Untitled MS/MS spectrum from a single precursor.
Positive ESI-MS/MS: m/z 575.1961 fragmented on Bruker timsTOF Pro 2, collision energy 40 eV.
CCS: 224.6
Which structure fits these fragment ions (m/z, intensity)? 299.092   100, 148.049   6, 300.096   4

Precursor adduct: [2M+Na]+
Mass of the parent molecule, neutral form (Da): 276.1023
Fragment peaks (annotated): 299.092 C13H13FN4NaO2+
Q: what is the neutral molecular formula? C13H13FN4O2
SMILES: n1cc(F)cc(CCC(=O)Nc2cc(C)[nH]c(=O)n2)c1
